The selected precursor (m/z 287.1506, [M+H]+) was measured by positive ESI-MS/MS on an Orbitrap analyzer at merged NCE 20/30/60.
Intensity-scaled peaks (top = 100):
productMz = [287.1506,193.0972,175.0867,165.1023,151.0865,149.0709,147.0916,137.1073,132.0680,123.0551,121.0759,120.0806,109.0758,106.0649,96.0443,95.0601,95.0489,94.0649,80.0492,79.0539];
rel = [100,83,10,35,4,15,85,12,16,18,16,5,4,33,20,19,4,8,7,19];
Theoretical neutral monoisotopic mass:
286.1430
Annotated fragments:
193.0972 C10H13N2O2+; 165.1023 C9H13N2O+; 147.0916 C9H11N2+; 106.0649 C7H8N+; 95.0601 C5H7N2+
Single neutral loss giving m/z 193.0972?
C5H6N2
MolecularFormula:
C15H18N4O2
What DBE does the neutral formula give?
9
What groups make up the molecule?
amide, pyridine, pyrazole
What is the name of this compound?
1-methyl-3-(oxan-4-yl)-N-(pyridin-4-yl)-1H-pyrazole-4-carboxamide
Which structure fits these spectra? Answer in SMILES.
Cn1cc(C(=O)Nc2ccncc2)c(C2CCOCC2)n1
